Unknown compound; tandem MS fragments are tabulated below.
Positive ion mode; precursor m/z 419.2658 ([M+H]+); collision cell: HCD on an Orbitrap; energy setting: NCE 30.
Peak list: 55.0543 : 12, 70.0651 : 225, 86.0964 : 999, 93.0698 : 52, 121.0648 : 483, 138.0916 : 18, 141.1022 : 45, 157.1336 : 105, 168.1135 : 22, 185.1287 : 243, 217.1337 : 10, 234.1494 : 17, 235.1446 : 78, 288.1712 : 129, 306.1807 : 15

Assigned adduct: [M+H]+. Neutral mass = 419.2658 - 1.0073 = 418.2585 Da.
28 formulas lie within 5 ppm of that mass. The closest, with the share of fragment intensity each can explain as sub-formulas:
C15H34N10O2S -0.4 ppm, 99%
C22H34N4O4 +1.2 ppm, 100%
C16H35N8O3P +3.7 ppm, 94%
C15H31FN10O3 +4.9 ppm, 100%
Parsimony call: C22H34N4O4 (+1.2 ppm, RDBE 8) beats C15H31FN10O3, which covers the fragments equally but needs more heteroatom kinds.
Major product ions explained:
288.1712 C16H22N3O2+, loss of C6H13NO2
235.1446 C13H19N2O2+, loss of C9H16N2O2
185.1287 C9H17N2O2+, loss of C13H18N2O2
157.1336 C8H17N2O+, loss of C14H18N2O3
121.0648 C8H9O+, loss of C14H26N4O3
86.0964 C5H12N+, loss of C17H23N3O4
70.0651 C4H8N+, loss of C18H27N3O4; pyrrolinium (proline/pyrrolidine immonium)
Fragment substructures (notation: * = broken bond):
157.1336 *C(C)NC(=O)C(C(C)C)N(*)C
121.0648 *C(=O)C=CC=CC=CC
86.0964 *C(C(C)C)N(*)C
70.0651 *C1CCCN1*
To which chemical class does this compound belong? Amino acids, peptides, and analogues
Answer: C22H34N4O4, CC=CC=CC=CC(=O)N(C)C(C(=O)NC(C)C(=O)N1CCCC1C(N)=O)C(C)C
